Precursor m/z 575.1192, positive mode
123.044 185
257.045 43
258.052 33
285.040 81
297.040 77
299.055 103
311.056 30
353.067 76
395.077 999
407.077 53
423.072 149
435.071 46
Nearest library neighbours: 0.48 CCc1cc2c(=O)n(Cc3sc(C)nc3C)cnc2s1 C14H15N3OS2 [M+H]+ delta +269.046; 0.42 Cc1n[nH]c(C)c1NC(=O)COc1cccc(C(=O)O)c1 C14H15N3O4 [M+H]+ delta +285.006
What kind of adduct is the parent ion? [M+H]+
Possible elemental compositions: C33H23N2O4PS (+0.5 ppm), C28H26F3N2O2PS2 (-1.1 ppm), C30H22O12 (+1.4 ppm), C34H20ClFN2O4 (+4.1 ppm), C27H22N6O5S2 (+4.6 ppm); 442 CHNOPSFCl formulas within 5 ppm
Molecular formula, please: C30H22O12
How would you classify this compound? Phenylpropanoids and polyketides / 2-arylbenzofuran flavonoids
Annotation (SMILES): O=C1Oc2cc(O)c3c(c2C12c1c(O)cc(O)cc1OC2c1ccc(O)c(O)c1)OC(c1ccc(O)c(O)c1)C(O)C3
Family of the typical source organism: Pinaceae
Instrument: Orbitrap ID-X
Collision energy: 30% (normalized)
